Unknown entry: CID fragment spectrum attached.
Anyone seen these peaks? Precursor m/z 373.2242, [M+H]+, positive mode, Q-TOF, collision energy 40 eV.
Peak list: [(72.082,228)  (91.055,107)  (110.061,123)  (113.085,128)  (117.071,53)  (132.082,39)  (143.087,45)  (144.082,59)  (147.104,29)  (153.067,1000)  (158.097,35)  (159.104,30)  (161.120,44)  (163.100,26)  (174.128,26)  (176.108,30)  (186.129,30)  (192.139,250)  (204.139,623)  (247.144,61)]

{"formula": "C20H28N4O3", "smiles": "CCN1CCOC(CNC(=O)NCc2c(C)noc2C)C1c1ccccc1"}
